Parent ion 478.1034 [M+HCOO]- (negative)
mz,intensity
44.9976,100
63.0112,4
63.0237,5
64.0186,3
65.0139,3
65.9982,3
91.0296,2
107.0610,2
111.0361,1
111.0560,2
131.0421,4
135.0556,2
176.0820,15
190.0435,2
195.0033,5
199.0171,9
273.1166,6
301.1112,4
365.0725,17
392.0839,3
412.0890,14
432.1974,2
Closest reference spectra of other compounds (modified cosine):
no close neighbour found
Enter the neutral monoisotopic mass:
433.1054
Candidate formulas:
C16H21F2N5O3S2 (-0.4 ppm), C13H22F3N5O4S2 (-3.1 ppm), C12H24ClN5O8S (+4.1 ppm), C23H25Cl2NOS (+4.2 ppm), C21H18F3N3O2S (-4.6 ppm); 127 CHNOPSFCl formulas within 5 ppm
Assigned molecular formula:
C16H21F2N5O3S2
Best-matching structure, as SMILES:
Cc1nc(CCNC(=O)C2CCCN2S(=O)(=O)c2cnn(C(F)F)c2C)cs1
Substance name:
1-{[1-(DIFLUOROMETHYL)-5-METHYL-1H-PYRAZOL-4-YL]SULFONYL}-N-[2-(2-METHYL-1,3-THIAZOL-4-YL)ETHYL]PROLINAMIDE
MS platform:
Orbitrap ID-X, MSn scans merged into one pseudo-MS2
CE:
NCE 15/20/40/60 merged
